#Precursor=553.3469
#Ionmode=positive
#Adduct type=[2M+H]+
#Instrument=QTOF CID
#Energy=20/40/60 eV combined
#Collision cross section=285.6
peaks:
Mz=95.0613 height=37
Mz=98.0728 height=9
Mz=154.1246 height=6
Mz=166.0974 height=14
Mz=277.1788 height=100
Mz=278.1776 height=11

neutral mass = 276.1699
formula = C13H20N6O
fragments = 277.1788 C13H21N6O+; 166.0974 C8H12N3O+; 98.0728 C4H8N3+; 95.0613 C5H7N2+
smiles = Cc1cc(NC(=O)NCCc2cn[nH]c2)nn1C(C)C
